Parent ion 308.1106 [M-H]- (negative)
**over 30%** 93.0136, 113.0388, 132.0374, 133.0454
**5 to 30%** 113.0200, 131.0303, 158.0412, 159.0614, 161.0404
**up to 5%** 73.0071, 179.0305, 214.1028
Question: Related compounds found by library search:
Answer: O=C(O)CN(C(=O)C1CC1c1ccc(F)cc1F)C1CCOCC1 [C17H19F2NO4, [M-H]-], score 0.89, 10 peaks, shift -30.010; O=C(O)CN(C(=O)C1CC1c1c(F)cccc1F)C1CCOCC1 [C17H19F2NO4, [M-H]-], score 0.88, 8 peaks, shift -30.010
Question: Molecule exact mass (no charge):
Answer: 309.1176
Question: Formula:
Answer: C16H17F2NO3
Question: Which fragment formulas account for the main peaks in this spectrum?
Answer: 158.0412 C10H5FN-, 133.0454 C9H6F-, 132.0374 C9H5F-, 113.0388 C9H5-, 93.0136 C6H2F-
Question: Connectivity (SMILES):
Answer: O=C(O)C1CCCCN1C(=O)C1CC1c1ccc(F)cc1F
Question: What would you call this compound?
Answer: (2R)-1-[2-(2,4-difluorophenyl)cyclopropanecarbonyl]piperidine-2-carboxylic acid
Question: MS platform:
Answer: Bruker timsTOF Pro 2
Question: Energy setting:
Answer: 60 eV
Question: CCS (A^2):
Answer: 171.0
